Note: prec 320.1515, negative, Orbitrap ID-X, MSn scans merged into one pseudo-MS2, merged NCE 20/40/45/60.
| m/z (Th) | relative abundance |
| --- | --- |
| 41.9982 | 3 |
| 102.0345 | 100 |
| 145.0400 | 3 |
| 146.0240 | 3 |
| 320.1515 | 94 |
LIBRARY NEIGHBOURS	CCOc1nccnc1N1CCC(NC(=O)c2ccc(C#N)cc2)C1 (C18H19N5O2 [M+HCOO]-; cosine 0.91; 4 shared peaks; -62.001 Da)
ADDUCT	[M-H]-
FORMULA	C18H19N5O
PRECURSOR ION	C18H18N5O-
DIAGNOSTIC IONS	41.9982 = cyanate
SMILES	N#Cc1ccc(C(=O)NCC2CCN(c3ncccn3)CC2)cc1
